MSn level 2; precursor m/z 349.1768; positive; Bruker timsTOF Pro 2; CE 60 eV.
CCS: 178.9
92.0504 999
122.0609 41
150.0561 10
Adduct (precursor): [M+H]+
Elemental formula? C18H24N2O5
Assigned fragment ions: 122.0609 C7H8NO+, 92.0504 C6H6N+
Top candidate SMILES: COc1cc(C)cnc1C(=O)N1CCC(C2CCC(C(=O)O)O2)CC1
